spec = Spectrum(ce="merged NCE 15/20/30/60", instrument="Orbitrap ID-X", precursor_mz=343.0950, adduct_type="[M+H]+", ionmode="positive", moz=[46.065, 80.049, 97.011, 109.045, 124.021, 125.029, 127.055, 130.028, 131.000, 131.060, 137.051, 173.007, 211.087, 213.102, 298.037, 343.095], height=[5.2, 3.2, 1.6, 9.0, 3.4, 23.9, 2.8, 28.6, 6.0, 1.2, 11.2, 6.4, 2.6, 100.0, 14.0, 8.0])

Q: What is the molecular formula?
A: C17H15ClN4O2
Q: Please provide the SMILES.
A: N#Cc1cccc(C(=O)N2CCC(Oc3ncc(Cl)cn3)CC2)c1
